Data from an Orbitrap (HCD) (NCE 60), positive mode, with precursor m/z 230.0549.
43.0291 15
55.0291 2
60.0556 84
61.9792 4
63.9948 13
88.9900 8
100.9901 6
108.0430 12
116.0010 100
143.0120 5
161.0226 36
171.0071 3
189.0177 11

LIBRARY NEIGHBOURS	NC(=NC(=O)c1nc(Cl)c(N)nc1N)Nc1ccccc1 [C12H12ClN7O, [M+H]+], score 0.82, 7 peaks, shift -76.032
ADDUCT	[M+H]+
FORMULA	C6H8ClN7O
CLASS	Pyrazines
SMILES	NC(N)=NC(=O)c1nc(Cl)c(N)nc1N
NAME	Amiloride
